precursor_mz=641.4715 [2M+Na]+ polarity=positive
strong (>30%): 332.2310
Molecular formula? C17H31N3O2
Instrument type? Bruker timsTOF Pro 2
Which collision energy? 20 eV
CCS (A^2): 266.4
